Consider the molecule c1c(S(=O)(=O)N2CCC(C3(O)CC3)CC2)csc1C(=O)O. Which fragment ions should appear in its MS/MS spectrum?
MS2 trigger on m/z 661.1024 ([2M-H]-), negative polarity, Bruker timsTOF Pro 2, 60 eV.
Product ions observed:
<moz>82.997 98.007 138.092 146.957 146.965 161.969 166.068 187.985 194.064 222.097</moz>
<i>10 3 4 20 3 100 7 2 50 39</i>
<ion>"C4H3S-" "C4H4NS-" "C8H12NO-" "C4H3O2S2-" "" "C4H4NO2S2-" "" "C6H6NO2S2-" "" ""</ion>
CCS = 239.1
